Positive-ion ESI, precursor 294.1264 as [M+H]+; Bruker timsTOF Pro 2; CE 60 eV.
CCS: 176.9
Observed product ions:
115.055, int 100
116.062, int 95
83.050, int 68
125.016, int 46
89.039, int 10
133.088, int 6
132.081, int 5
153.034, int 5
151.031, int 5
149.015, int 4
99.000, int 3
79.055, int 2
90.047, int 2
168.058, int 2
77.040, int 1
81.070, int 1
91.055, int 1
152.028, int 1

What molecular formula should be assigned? C16H20ClNO2
Can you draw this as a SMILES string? O=C(CC1CCOCC1)NC1CC1c1ccc(Cl)cc1
